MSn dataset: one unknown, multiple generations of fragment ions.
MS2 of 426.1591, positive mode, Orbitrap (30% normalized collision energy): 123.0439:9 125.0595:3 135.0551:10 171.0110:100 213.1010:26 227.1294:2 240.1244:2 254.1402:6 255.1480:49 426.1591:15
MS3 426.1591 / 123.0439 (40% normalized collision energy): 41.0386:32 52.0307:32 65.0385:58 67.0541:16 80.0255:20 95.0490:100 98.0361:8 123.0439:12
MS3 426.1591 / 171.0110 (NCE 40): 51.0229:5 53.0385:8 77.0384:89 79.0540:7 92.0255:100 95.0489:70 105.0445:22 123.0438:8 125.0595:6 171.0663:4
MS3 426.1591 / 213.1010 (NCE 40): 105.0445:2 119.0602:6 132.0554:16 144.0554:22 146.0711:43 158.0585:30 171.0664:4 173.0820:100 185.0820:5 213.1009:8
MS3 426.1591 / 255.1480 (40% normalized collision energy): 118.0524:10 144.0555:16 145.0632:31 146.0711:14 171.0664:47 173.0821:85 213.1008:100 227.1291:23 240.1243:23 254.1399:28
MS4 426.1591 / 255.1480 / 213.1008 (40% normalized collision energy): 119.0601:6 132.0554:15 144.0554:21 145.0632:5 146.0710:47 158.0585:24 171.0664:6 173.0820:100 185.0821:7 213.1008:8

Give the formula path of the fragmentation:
C21H24N5O3S+, minus C14H17N5 gives C7H7O3S+
By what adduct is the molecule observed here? [M+H]+. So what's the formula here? C21H23N5O3S. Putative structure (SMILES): COc1ccc(S(=O)(=O)N(C)c2nc3ccccc3n3c(CC(C)C)nnc23)cc1.
